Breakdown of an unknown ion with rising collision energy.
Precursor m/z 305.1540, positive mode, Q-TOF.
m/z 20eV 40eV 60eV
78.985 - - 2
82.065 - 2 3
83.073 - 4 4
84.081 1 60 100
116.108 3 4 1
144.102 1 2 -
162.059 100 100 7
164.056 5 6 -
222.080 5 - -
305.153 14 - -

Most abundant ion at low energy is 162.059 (C6H12NO2S+); at high energy it is 84.081 (C5H10N+).
Precursor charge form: [M+H]+
Which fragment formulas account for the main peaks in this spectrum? 162.059 C6H12NO2S+, 84.081 C5H10N+
Provide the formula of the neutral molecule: C13H24N2O4S
Tentative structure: CCC1CN(C(=O)C2CCCCN2S(C)(=O)=O)CCO1
